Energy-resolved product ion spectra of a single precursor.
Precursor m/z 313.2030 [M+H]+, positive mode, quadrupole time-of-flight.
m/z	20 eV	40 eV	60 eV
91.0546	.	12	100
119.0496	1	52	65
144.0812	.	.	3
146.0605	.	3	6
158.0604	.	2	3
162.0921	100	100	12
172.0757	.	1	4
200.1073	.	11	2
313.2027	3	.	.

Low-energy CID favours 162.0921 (C10H12NO+), whereas high-energy CID favours 91.0546 (C7H7+).
- Which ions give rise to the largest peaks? 200.1073 C13H14NO+; 162.0921 C10H12NO+; 119.0496 C8H7O+; 91.0546 C7H7+
- Provide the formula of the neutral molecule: C18H24N4O
- Structure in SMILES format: CN(C)Cc1ccccc1C(=O)N1CCCC(n2cccn2)C1
